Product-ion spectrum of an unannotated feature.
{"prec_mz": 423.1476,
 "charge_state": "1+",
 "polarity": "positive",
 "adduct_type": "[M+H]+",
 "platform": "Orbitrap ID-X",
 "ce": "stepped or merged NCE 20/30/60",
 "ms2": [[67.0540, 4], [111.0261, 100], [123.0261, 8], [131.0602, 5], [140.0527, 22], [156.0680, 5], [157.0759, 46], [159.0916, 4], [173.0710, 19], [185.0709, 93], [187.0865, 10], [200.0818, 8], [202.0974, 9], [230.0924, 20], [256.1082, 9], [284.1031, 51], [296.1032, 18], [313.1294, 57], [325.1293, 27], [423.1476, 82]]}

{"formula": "C22H22N4O3S", "smiles": "O=C1CC(C(=O)N2CCc3nc4ccccn4c(=O)c3C2)CN1CCc1cccs1"}
